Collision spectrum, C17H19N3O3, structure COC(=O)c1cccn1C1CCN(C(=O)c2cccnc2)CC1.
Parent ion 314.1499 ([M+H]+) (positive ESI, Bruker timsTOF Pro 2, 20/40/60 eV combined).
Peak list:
# high
78.034 [C5H4N+]	106.029 [C6H4NO+]	187.087 [C11H11N2O+]	282.124 [C16H16N3O2+]	314.150 [C17H20N3O3+]
# mid
80.050 [C5H6N+]	108.045 [C6H6NO+]	189.103 [C11H13N2O+]
# low
82.066 [C5H8N+]	94.029 [C5H4NO+]	135.056 [C7H7N2O+]
Ion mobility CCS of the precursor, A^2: 177.1
